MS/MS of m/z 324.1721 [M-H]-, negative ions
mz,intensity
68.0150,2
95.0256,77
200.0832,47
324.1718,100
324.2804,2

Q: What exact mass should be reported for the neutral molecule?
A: 325.1790
Q: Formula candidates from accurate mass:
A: C10H25FN7O2P (+0.7 ppm), C19H23N3O2 (+1.1 ppm), C11H27N5O4S (+3.1 ppm); 28 CHNOPSFCl formulas within 10 ppm
Q: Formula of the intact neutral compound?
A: C19H23N3O2
Q: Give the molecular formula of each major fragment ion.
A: 200.0832 C11H10N3O-, 95.0256 C4H3N2O-
Q: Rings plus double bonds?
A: 10
Q: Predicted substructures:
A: amide, benzene ring, pyrimidine
Q: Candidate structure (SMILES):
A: CC1(C)C(C(=O)Nc2cccc(Cn3cccnc3=O)c2)C1(C)C
Q: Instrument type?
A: Bruker timsTOF Pro 2
Q: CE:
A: stepped 20/40/60 eV
Q: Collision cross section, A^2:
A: 189.9
